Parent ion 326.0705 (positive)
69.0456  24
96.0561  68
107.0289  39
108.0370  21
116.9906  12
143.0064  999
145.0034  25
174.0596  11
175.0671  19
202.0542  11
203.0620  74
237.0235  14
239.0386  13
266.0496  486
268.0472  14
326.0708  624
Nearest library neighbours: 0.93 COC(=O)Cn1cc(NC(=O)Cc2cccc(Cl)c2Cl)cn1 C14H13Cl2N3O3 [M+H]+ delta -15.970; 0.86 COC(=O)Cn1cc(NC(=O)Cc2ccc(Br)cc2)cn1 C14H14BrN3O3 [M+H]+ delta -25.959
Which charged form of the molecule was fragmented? [M+H]+
Give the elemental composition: C14H13ClFN3O3
Determine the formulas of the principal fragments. 266.0496 C12H10ClFN3O+; 143.0064 C7H5ClF+; 96.0561 C4H6N3+
Calc. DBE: 9
Structure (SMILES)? COC(=O)Cn1cc(NC(=O)Cc2ccc(F)cc2Cl)cn1
Any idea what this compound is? methyl 2-{4-[2-(2-chloro-4-fluorophenyl)acetamido]-1H-pyrazol-1-yl}acetate
Instrument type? Bruker timsTOF Pro 2
Energy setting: stepped 20/40/60 eV
CCS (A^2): 177.0
